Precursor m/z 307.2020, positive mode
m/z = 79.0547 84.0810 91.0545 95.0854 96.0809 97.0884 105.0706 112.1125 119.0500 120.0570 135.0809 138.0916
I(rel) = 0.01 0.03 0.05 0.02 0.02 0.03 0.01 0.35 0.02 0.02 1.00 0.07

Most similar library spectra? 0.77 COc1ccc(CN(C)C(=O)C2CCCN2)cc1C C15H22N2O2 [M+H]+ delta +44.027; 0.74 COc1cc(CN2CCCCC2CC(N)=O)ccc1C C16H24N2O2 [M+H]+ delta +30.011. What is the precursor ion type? [M+H]+. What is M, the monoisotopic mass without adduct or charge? 306.1943. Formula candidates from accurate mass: C17H26N2O3 (+1.2 ppm), C14H27FN2O4 (-2.5 ppm), C14H30N2O3S (-9.8 ppm); 14 CHNOPSFCl formulas within 10 ppm. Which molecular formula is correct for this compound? C17H26N2O3. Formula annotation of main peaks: 138.0916 C8H12NO+; 135.0809 C9H11O+; 112.1125 C7H14N+; 91.0545 C7H7+; 84.0810 C5H10N+. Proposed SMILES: C(NC(=O)N1CCCC1C(C)(C)O)c1ccc(OC)c(C)c1. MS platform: Bruker timsTOF Pro 2. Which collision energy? 40 eV. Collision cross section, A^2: 181.0.
